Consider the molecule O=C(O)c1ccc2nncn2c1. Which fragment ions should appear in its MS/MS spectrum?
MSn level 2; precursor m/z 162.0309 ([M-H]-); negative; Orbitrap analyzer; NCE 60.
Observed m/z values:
strong (>30%): 50.003 91.030
medium (5-30%): 40.019 41.014 63.024 64.019 89.027 118.041
